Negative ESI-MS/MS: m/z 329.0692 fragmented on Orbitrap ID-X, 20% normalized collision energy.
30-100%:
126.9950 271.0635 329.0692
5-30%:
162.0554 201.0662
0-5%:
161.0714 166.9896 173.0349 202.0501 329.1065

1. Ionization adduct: [M-H]-
2. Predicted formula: C17H15ClN2O3
3. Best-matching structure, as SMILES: c1cc2c(cc1NC(=O)COc1ccc(Cl)cc1)CCC(=O)N2
